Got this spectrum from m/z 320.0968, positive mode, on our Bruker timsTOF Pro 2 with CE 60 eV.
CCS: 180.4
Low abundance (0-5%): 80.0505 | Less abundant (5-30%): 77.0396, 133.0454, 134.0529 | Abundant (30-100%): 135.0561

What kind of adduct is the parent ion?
[M+H]+
Peak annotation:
135.0561 C7H7N2O+, 134.0529 C9H7F+, 133.0454 C9H6F+
Which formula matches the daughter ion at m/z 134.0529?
C9H7F+
Which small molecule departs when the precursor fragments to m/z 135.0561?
C9H9ClFN
What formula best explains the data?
C16H15ClFN3O
Inferred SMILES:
O=C(NC1CC1c1ccc(Cl)c(F)c1)c1n[nH]c2c1CCC2
